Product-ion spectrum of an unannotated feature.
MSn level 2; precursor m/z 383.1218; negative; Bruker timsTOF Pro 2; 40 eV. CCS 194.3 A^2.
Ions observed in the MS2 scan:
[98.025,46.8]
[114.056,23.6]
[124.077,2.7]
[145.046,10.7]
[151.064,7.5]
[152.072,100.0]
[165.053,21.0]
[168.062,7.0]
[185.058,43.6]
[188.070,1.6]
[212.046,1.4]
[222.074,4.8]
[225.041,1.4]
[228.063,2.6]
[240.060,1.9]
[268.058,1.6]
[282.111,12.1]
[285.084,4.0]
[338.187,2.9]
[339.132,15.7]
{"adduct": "[M-H]-", "neutral_mass": "384.1297", "fragments": "185.058 C10H8F3-; 114.056 C5H8NO2-; 98.025 C4H4NO2-", "formula": "C18H19F3N2O4", "rdbe": "9", "groups": "carboxylic acid, amide, lactam, benzene ring, pyrrolidine, trifluoromethyl", "smiles": "CN1C(=O)CC(C(=O)N2CCC(C(=O)O)C2)C1c1ccc(C(F)(F)F)cc1"}
